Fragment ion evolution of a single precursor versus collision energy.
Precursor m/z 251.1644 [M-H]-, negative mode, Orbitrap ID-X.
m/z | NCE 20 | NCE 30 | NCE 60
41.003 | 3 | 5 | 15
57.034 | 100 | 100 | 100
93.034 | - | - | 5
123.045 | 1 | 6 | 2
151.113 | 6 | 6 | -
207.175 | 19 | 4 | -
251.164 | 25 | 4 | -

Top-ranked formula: C15H24O3
Assign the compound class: Lipids and lipid-like molecules > Fatty Acyls > Fatty acids and conjugates
Report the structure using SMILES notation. C=C(C=CC(CCC(=O)O)C(C)C)CCC(C)=O
